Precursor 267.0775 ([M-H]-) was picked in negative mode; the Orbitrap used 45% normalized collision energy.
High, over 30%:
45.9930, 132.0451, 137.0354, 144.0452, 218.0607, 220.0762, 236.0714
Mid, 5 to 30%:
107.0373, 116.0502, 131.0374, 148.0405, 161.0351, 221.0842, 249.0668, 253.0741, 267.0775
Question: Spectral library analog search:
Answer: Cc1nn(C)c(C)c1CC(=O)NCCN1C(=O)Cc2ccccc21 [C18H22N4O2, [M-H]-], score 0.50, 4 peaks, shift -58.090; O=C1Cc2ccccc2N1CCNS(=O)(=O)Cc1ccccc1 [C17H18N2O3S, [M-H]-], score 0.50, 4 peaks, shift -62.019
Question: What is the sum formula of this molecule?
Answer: C15H12N2O3
Question: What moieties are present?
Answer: ketone; aniline nitrogen; nitro; benzene ring
Question: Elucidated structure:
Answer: O=C(C=CNc1cccc([N+](=O)[O-])c1)c1ccccc1
